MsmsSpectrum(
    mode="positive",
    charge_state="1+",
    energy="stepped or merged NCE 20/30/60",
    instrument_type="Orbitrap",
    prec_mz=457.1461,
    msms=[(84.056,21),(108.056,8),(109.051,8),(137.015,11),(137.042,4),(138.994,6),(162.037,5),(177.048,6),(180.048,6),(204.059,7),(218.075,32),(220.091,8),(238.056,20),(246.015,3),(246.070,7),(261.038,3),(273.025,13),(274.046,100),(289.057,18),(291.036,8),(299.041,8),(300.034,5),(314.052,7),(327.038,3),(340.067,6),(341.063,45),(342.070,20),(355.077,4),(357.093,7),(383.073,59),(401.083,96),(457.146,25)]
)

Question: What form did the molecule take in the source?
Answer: [M+H]+
Question: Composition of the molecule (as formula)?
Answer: C23H25ClN4O2S
Question: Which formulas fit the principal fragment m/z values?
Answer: 401.083 C19H18ClN4O2S+, 383.073 C19H16ClN4OS+, 341.063 C17H14ClN4S+, 274.046 C15H13ClNS+, 220.091 C11H14N3S+, 218.075 C11H12N3S+, 108.056 C5H6N3+, 84.056 C3H6N3+
Question: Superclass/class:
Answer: Organoheterocyclic compounds > Thienodiazepines
Question: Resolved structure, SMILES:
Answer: Cc1sc2c(c1C)C(c1ccc(Cl)cc1)=NC(CC(=O)OC(C)(C)C)c1nnc(C)n1-2
Question: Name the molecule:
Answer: (-)-JQ1
